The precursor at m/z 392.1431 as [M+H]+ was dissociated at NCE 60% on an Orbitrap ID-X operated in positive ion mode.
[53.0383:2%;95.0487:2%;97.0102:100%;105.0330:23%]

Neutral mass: 391.1354. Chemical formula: C22H21N3O2S. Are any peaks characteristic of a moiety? 105.0330 = benzoyl. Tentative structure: O=C(NCc1cccs1)Nc1ccc2c(c1)N(C(=O)c1ccccc1)CCC2.
